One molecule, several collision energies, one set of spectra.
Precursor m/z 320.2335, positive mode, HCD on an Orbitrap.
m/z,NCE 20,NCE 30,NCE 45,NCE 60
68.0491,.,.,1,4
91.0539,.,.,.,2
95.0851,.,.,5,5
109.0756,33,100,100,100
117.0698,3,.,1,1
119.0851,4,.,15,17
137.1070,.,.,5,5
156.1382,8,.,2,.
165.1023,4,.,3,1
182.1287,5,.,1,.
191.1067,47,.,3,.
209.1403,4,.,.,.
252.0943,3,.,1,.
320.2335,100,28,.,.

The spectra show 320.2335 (C18H30N3O2+) as the strongest signal at low energy, with 109.0756 (C6H9N2+) taking its place at high energy.
Adduct	[M+H]+
Formula	C18H29N3O2
Smiles	Cc1n[nH]c(C)c1CC(C)C(=O)NC1CCCC12CCOCC2
